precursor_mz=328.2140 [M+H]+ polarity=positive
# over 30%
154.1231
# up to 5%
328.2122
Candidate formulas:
C15H26FN5O2 (-1.0 ppm), C18H25N5O (+2.5 ppm), C16H30N3O2P (-2.6 ppm), C14H30FNO6 (+3.1 ppm), C17H29NO5 (+6.6 ppm); 17 CHNOPSFCl formulas within 10 ppm
Anyone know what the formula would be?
C18H25N5O
What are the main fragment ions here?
154.1231 C9H16NO+
Elucidated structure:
Cc1cccc(C)c1-n1nnnc1CN1CCOC2CCCCC21
MS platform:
Bruker timsTOF Pro 2
Energy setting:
20 eV
CCS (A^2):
180.0
